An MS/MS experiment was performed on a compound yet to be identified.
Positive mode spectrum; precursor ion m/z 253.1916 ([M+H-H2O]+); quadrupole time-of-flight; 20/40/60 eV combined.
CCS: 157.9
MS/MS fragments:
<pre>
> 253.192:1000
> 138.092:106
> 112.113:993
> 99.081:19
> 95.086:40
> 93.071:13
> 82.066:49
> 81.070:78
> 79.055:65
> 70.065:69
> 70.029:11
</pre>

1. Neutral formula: C14H26N2O3
2. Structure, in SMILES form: CC(C)(O)CN(C(=O)NC1CCCOCC1)C1CC1
